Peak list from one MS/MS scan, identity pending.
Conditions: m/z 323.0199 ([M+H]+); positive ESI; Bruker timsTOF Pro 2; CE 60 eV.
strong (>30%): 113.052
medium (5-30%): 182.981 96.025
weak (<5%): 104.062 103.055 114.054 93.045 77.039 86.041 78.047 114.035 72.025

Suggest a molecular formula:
C14H12BrFN2O
Propose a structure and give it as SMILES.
Cc1ccc(CC(=O)Nc2ccncc2F)cc1Br
Identify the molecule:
2-(3-bromo-4-methylphenyl)-N-(3-fluoropyridin-4-yl)acetamide
